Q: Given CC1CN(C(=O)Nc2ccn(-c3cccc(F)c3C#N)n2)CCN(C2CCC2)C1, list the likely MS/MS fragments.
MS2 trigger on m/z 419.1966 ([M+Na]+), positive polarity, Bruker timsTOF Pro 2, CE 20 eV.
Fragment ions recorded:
251.0343/100[C11H5FN4NaO+]  191.1521/73[C10H20N2Na+]  419.1935/60[C21H25FN6NaO+]  169.1691/15[C10H21N2+]  252.0312/3  321.1958/2
